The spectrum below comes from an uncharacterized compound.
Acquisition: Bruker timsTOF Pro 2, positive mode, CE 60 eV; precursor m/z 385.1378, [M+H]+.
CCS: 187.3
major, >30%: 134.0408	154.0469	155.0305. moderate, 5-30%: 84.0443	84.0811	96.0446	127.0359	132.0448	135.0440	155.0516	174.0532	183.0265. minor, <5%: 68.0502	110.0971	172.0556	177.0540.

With [M+H]+ as the ion type, we get M = 385.1378 - 1.0073 = 384.1305.
My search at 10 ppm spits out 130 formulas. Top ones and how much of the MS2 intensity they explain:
C13H17FN8O5 -0.2 ppm, 100%
C12H23F2N6O2PS -0.9 ppm, 100%
C18H19F3N2O4 +2.2 ppm, 100%
Peak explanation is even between C18H19F3N2O4 and C13H17FN8O5. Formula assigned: C18H19F3N2O4 (+2.2 ppm, RDBE 9).
Given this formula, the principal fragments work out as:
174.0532 C8H7F3N+, loss of C10H13NO4
155.0305 C8H5F2O+, loss of C10H15FN2O3
132.0448 C8H6NO+, loss of C10H14F3NO3
127.0359 C7H5F2+, loss of C11H15FN2O4
96.0446 C5H6NO+, loss of C13H14F3NO3
84.0811 C5H10N+, loss of C13H10F3NO4
84.0443 C4H6NO+, loss of C14H14F3NO3
Confirmed: O=C(NC(C(=O)O)c1ccccc1C(F)(F)F)C1CC(=O)N(CC2CC2)C1 (C18H19F3N2O4).
